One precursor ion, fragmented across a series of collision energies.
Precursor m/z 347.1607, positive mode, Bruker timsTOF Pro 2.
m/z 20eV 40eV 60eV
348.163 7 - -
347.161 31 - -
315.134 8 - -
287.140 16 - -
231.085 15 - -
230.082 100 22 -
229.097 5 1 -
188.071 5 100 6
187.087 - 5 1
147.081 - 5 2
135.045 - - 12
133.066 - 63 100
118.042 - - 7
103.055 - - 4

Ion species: [M+H]+. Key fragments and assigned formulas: 287.140 C16H19N2O3+, 230.082 C13H12NO3+, 188.071 C11H10NO2+. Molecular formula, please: C18H22N2O5. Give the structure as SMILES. COC(=O)C(C)(C)NC(=O)CCc1ncc(-c2ccc(OC)cc2)o1.
